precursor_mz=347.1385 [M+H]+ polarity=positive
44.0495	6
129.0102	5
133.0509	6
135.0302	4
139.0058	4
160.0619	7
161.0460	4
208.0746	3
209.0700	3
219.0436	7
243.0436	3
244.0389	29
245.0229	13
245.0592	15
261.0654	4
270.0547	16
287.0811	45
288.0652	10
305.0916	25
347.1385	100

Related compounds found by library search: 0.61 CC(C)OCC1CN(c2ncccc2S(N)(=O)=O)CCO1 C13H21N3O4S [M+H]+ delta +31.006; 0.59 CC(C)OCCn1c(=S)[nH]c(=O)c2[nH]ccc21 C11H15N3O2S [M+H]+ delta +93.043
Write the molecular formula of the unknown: C16H19ClN6O
Major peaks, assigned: 305.0916 C13H14ClN6O+, 287.0811 C13H12ClN6+, 244.0389 C11H7ClN5+
So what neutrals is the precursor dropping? C3H6 (propene) to 305.0916
What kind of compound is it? Purines and purine derivatives
Give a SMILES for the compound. CC(C)n1cnc2c(Nc3cccc(Cl)c3)nc(NCCO)nc21
Instrument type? Orbitrap ID-X, MSn scans merged into one pseudo-MS2
Collision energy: merged NCE 15/20/40/45/60
